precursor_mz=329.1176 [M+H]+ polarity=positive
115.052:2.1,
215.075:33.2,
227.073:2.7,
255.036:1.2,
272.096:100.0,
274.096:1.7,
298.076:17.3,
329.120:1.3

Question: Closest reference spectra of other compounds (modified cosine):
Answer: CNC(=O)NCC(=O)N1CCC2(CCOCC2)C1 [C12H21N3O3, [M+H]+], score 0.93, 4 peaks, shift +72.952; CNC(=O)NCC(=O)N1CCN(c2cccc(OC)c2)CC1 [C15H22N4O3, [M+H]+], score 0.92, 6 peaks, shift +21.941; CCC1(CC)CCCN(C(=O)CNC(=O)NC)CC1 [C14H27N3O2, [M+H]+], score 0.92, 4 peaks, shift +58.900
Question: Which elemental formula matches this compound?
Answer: C14H18ClFN4O2
Question: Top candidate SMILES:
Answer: CNC(=O)NCC(=O)N1CCN(c2ccc(F)cc2Cl)CC1
Question: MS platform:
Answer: Bruker timsTOF Pro 2
Question: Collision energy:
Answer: 20 eV
Question: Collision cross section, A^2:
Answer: 172.7
